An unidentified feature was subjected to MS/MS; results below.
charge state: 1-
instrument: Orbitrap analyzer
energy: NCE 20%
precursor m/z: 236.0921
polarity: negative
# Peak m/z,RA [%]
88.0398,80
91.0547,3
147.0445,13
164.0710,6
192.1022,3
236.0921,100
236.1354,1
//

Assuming [M-H]-, subtracting the adduct gives 236.0921 + 1.0073 = 237.0994 Da for the neutral.
There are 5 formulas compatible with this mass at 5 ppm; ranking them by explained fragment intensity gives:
C12H15NO4 -3.1 ppm, 100%
C6H16N5O3P +1.3 ppm, 94%
C7H16ClN5O2 +0.5 ppm, 76%
C10H17F2NOS -2.2 ppm, 3%
C13H16FNS +2.6 ppm, 3%
Best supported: C12H15NO4, mass error -3.1 ppm, RDBE 6.
Identify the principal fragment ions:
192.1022 C11H14NO2-, loss of carbon dioxide (CO2)
164.0710 C9H10NO2-, loss of C3H4O2
147.0445 C9H7O2-, loss of C3H7NO2
88.0398 C3H6NO2-, loss of C9H8O2
Substructure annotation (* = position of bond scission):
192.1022 *C(Cc1ccccc1)NC(=O)C(C)O
164.0710 *NC(Cc1ccccc1)C(=O)O
147.0445 *C(Cc1ccccc1)C(=O)O
88.0398 *NC(=O)C(C)O
Compound: N-lactoyl-phenylalanine. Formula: C12H15NO4. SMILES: c1cccc(CC(NC(=O)C(C)O)C(=O)O)c1.
NP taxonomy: Amino acids and Peptides > Small peptides
